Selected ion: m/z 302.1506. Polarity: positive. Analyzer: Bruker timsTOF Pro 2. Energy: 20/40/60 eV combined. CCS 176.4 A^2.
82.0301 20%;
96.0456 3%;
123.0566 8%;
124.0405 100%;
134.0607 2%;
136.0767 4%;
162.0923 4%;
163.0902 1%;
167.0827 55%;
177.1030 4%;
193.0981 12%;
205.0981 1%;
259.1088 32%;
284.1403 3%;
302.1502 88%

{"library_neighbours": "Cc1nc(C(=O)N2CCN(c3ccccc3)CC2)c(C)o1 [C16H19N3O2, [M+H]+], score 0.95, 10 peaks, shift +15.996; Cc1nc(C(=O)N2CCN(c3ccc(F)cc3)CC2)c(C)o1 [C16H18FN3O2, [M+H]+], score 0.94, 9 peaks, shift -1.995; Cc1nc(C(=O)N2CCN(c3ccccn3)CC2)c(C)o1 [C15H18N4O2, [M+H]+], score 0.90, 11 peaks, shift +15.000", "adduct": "[M+H]+", "formula": "C16H19N3O3", "fragments": "259.1088 C14H15N2O3+; 193.0981 C10H13N2O2+; 167.0827 C8H11N2O2+; 124.0405 C6H6NO2+; 82.0301 C4H4NO+", "groups": "amide, phenol, aniline nitrogen, benzene ring, piperazine", "smiles": "Cc1nc(C(=O)N2CCN(c3cccc(O)c3)CC2)c(C)o1"}
